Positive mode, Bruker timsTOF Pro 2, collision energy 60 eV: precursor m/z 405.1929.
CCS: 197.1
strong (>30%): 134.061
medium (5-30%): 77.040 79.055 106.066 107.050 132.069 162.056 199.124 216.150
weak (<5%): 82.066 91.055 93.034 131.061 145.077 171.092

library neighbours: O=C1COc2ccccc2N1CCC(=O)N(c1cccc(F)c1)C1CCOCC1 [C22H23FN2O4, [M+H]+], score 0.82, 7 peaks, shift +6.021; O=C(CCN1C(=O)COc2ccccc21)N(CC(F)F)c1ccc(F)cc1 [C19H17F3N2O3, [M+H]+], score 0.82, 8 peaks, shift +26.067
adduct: [M+H]+
formula: C23H24N4O3
precursor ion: C23H25N4O3+
smiles: O=C(CN1C(=O)COc2ccccc21)N1CCC(Cc2nc3ccccc3[nH]2)CC1
